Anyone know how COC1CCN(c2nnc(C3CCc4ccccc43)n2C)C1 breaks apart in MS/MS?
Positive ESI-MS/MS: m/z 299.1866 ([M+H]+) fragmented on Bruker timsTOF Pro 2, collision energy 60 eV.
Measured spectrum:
117.071 100
115.055 59
91.055 25
151.098 5
123.067 4
111.067 4
96.057 3
227.130 3
83.058 3
239.130 3
